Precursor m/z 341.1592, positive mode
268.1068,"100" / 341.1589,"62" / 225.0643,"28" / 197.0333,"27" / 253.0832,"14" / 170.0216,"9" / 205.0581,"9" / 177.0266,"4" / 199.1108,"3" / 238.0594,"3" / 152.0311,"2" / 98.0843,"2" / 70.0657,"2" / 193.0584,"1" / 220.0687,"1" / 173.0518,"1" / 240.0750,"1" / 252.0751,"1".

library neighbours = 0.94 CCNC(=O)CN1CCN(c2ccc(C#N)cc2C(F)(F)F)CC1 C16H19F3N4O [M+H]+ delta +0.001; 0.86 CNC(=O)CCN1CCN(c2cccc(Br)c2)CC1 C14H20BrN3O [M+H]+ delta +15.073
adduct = [M+H]+
neutral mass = 340.1511
formula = C16H19F3N4O
smiles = CCNC(=O)CN1CCN(c2ccc(C(F)(F)F)c(C#N)c2)CC1
instrument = Bruker timsTOF Pro 2
collision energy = stepped 20/40/60 eV
ccs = 181.6
